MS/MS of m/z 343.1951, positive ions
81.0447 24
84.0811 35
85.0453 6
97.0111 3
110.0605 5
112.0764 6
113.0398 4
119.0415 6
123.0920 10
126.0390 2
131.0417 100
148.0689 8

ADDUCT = [M+H]+
FORMULA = C16H24F2N4O2
SMILES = CC(C)(C)C(=O)N1CCCC(C(=O)NCc2nccn2C(F)F)C1
INSTRUMENT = Bruker timsTOF Pro 2
COLLISION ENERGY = 60 eV
CCS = 173.3
